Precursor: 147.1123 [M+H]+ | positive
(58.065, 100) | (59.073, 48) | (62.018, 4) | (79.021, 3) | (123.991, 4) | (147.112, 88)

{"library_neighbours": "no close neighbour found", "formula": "C6H15N2O2+", "class": "Organic acids and derivatives > Carboxylic acids and derivatives > Amino acids, peptides, and analogues", "smiles": "C[N+](C)(C)NCCC(=O)O", "name": "Mildronate", "instrument": "Orbitrap ID-X", "collision_energy": "NCE 20%"}
